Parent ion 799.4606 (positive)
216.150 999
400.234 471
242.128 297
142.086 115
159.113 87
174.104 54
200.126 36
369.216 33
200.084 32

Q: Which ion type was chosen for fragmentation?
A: [2M+H]+
Q: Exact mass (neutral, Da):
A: 399.2270
Q: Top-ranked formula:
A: C21H29N5O3
Q: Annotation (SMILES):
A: COC(=O)N1CCC(NC(=O)Nc2cnn(-c3ccccc3C)c2C(C)C)CC1
Q: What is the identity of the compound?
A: methyl 4-({[1-(2-methylphenyl)-5-(propan-2-yl)-1H-pyrazol-4-yl]carbamoyl}amino)piperidine-1-carboxylate
Q: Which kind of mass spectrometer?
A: Bruker timsTOF Pro 2
Q: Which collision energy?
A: 60 eV
Q: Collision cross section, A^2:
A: 293.7
